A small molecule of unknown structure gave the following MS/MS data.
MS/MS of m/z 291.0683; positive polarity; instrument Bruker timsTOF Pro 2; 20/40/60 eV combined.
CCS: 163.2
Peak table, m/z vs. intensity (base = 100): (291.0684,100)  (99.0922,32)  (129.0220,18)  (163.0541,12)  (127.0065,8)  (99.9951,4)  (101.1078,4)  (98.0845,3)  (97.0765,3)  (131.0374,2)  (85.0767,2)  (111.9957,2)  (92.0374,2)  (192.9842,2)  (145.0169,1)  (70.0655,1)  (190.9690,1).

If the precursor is [M+H]+, then M = 291.0683 - 1.0073 = 290.0610 Da.
Taking C10H15ClN4O2S from the 53 candidates at 10 ppm (+2.1 ppm error, RDBE 5).
Taking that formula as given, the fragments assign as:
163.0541 C5H11N2O2S+, loss of C5H5ClN2
129.0220 C5H6ClN2+, loss of C5H10N2O2S
127.0065 C5H4ClN2+, loss of C5H12N2O2S
101.1078 C5H13N2+, loss of C5H3ClN2O2S
99.0922 C5H11N2+, loss of C5H5ClN2O2S
Parts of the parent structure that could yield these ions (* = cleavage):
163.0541 *S(=O)(=O)N1CCCNCC1
129.0220 *c1cc(Cl)cnc1N
127.0065 *c1cc(Cl)cnc1N
101.1078 *N1CCCNCC1
The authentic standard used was 5-chloro-3-(1,4-diazepane-1-sulfonyl)pyridin-2-amine, C10H15ClN4O2S, SMILES Nc1ncc(Cl)cc1S(=O)(=O)N1CCCNCC1.
